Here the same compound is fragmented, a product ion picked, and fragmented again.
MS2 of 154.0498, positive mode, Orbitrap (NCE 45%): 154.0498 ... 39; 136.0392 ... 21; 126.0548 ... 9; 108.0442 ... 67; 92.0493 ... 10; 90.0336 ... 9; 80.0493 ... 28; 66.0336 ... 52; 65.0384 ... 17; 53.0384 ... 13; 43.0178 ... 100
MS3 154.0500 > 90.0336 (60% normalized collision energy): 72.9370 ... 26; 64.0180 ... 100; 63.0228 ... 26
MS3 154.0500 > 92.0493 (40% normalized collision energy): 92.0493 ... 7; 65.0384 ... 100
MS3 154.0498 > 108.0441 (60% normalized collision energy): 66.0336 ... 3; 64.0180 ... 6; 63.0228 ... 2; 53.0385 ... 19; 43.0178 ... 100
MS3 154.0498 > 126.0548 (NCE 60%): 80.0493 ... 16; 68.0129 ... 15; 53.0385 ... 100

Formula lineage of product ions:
C7H8NO3+ -(CH4O3)-> C6H4N+
C7H8NO3+ -(CH2O3)-> C6H6N+
C7H8NO3+ -(CH2O2)-> C6H6NO+
C7H8NO3+ -(CO)-> C6H8NO2+
Q: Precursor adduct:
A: [M+H]+
Q: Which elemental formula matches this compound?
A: C7H7NO3
Q: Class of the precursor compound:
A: Pyridines and derivatives
Q: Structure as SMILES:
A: Cc1cc(C(=O)O)cc(=O)[nH]1
